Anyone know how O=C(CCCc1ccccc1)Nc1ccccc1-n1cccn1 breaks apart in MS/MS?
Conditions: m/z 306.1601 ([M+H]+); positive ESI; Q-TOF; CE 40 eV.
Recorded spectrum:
91.055 50 C7H7+
92.050 11 C6H6N+
105.071 3 C8H9+
117.071 3 C9H9+
119.061 8
128.062 4 C10H8+
129.070 21 C10H9+
132.069 6
133.077 71
143.061 9 C9H7N2+
147.081 13 C10H11O+
160.088 100 C9H10N3+
CCS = 169.2
